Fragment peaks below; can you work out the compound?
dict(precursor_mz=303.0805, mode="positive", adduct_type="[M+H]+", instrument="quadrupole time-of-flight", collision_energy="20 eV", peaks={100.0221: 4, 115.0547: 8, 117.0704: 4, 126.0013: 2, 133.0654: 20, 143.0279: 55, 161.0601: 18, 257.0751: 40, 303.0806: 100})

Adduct [M+H]+ -> M = 303.0805 - 1.0073 = 302.0732 Da
Q: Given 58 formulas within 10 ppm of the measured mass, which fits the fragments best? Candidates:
C8H20ClN4O2PS -0.3 ppm, 99%
C7H16ClFN6O2S +1.4 ppm, 99%
C15H14N2O3S +2.4 ppm, 100%
C9H15N6O2PS +5.8 ppm, 100%
Equal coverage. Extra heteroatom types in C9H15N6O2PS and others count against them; C15H14N2O3S stands (+2.4 ppm, RDBE 10).
Breaking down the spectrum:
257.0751 C14H13N2OS+, loss of formic acid (or H2O + CO) (CH2O2)
161.0601 C10H9O2+, loss of C5H6N2OS
143.0279 C5H7N2OS+, loss of C10H8O2
133.0654 C9H9O+, loss of C6H6N2O2S
117.0704 C9H9+, loss of C6H6N2O3S
115.0547 C9H7+, loss of C6H8N2O3S
100.0221 C4H6NS+, loss of C11H9NO3
Solution: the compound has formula C15H14N2O3S and SMILES C(=O)(O)C1(NC(=O)c2scnc2C)CCc2ccccc21.
